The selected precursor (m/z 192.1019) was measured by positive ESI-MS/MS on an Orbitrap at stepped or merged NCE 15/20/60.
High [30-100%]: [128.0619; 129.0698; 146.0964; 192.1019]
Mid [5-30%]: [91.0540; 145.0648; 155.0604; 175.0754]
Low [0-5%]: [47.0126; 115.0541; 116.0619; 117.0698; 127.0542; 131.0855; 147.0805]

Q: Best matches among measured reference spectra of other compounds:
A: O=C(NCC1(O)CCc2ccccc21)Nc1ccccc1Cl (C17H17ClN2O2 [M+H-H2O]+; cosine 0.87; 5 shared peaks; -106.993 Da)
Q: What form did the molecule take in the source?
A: [M+H]+
Q: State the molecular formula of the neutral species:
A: C11H13NO2
Q: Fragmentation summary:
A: 146.0964 C10H12N+, 129.0698 C10H9+, 128.0619 C10H8+
Q: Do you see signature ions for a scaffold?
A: 91.0540 = benzyl/tropylium
Q: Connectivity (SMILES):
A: NC1(C(=O)O)CCc2ccccc2C1
